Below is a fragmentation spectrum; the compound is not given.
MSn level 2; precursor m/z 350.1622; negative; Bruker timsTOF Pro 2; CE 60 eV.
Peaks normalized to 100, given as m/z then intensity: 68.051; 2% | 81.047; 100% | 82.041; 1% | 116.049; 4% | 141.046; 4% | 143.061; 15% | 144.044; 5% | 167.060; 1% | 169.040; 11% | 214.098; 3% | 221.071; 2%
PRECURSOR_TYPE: [M-H]-
Which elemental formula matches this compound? C19H21N5O2
Deduced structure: CCNC(=O)c1cc(NC(=O)c2cc(C)nn2CC)nc2ccccc12
